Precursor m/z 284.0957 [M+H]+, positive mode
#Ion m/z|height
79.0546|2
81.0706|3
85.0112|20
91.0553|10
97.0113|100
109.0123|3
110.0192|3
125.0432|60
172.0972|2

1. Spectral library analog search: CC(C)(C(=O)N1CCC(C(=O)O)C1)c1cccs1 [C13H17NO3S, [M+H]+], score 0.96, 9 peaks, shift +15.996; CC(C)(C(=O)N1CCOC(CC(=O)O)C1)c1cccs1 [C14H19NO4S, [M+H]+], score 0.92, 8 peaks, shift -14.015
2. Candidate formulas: C13H17NO4S (+2.1 ppm), C9H16F2N3O3P (-4.6 ppm), C11H14FN5OS (-6.7 ppm); 27 CHNOPSFCl formulas within 10 ppm
3. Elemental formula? C13H17NO4S
4. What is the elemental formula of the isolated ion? C13H18NO4S+
5. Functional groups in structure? carboxylic acid, amide, morpholine, thiophene
6. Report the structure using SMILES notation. CC(C)(C(=O)N1CCOC(C(=O)O)C1)c1cccs1
7. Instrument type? Bruker timsTOF Pro 2
8. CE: 60 eV
9. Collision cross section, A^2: 157.1
